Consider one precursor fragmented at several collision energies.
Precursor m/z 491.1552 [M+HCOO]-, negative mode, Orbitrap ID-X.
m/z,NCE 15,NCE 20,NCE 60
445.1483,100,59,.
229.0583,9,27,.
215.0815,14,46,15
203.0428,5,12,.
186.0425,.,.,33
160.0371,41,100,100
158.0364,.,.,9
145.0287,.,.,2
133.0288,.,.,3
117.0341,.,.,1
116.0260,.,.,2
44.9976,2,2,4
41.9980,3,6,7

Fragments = 445.1483 C22H20F3N4O3-
Formula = C22H21F3N4O3
Smiles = CCOc1ccc(-c2ccc(=O)n(CCNC(=O)Nc3ccc(C(F)(F)F)cc3)n2)cc1
